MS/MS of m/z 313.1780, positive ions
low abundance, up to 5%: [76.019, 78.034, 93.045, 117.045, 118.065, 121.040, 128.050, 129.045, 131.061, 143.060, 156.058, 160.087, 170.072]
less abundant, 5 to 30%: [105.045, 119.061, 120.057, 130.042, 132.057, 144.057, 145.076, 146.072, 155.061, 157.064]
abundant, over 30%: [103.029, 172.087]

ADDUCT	[M+H]+
NEUTRAL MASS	312.1699
CANDIDATE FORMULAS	C16H20N6O (+2.8 ppm), C15H30ClFOS (+5.5 ppm), C15H24N2O5 (+7.1 ppm), C13H24N6OS (-8.0 ppm); 31 CHNOPSFCl formulas within 10 ppm
FORMULA	C16H20N6O
FRAGMENTS	172.087 C10H10N3+; 146.072 C8H8N3+; 144.057 C8H6N3+; 132.057 C7H6N3+; 103.029 C6H3N2+
NAME	2-{4-[(5-ethyl-1,3,4-oxadiazol-2-yl)methyl]-1,4-diazepan-1-yl}pyridine-3-carbonitrile
SMILES	C(C)c1nnc(CN2CCCN(c3ncccc3C#N)CC2)o1
INSTRUMENT	Bruker timsTOF Pro 2
COLLISION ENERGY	60 eV
CCS	173.2
